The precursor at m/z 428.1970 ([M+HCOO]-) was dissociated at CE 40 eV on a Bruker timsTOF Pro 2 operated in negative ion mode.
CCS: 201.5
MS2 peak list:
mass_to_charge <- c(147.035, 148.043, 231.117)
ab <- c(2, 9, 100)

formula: C17H29N5O3S
smiles: CCCn1cc(NC(=O)N2CCCC(S(=O)(=O)NC3CCCC3)C2)cn1
